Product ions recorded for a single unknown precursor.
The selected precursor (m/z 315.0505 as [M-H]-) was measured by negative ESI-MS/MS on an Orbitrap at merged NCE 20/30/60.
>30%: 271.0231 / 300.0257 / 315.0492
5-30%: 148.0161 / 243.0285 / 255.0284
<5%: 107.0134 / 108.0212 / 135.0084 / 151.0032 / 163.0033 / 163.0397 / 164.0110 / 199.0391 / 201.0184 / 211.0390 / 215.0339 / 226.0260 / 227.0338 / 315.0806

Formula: C16H12O7
Smiles: c1(O)cc(O)cc2oc(-c3ccc(O)c(O)c3)c(OC)c(=O)c12
Name: 3-O-Methylquercetin
Reported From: Cistus laurifolius, Vitex polygama and 65 more
